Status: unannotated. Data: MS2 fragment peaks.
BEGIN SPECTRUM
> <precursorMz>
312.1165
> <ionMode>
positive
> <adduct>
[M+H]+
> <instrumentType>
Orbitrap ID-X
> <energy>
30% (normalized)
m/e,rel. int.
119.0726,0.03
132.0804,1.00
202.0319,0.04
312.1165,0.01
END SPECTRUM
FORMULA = C17H17N3OS
RDBE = 11
SMILES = Cc1sc(NC(=O)CN2CCc3ccccc32)c(C#N)c1C
